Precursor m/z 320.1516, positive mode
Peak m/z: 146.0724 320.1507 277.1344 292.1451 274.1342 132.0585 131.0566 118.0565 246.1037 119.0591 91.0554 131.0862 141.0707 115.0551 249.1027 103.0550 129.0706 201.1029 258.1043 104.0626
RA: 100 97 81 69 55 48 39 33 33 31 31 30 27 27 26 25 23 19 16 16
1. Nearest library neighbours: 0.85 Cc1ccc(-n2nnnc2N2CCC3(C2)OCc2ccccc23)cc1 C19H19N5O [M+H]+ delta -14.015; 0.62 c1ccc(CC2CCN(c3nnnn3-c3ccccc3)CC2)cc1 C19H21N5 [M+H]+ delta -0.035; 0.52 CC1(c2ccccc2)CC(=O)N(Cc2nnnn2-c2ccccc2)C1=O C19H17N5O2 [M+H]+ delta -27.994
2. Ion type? [M+H]+
3. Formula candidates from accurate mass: C18H17N5O (+3.2 ppm), C12H24F3NO3S (+4.5 ppm), C13H23FN3O3P (-5.6 ppm), C10H24F2N3O4P (-9.2 ppm); 33 CHNOPSFCl formulas within 10 ppm
4. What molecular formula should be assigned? C18H17N5O
5. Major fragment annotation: 141.0707 C11H9+; 131.0862 C10H11+; 91.0554 C7H7+
6. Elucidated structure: c1ccc(-n2nnnc2N2CCC3(C2)OCc2ccccc23)cc1
7. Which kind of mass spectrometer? Bruker timsTOF Pro 2
8. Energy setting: 20/40/60 eV combined
